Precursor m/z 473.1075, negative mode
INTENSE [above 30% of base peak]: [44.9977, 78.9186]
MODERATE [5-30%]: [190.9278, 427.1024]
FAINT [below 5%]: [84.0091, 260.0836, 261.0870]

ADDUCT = [M+HCOO]-
FORMULA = C22H25BrN2O2
FRAGMENTS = 427.1024 C22H24BrN2O2-, 78.9186 Br-
NEUTRAL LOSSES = CH2O2 (formic acid from the adduct) to 427.1024
SMILES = Cc1ccccc1CNC(=O)C1(C)CCCN(C(=O)c2ccccc2Br)C1
INSTRUMENT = Orbitrap ID-X, MSn scans merged into one pseudo-MS2
COLLISION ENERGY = merged NCE 15/20/40/60
